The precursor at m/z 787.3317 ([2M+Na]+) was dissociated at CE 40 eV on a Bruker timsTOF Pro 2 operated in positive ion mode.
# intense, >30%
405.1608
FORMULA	C19H24F2N2O4
PRECURSOR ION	C38H48F4N4NaO8+
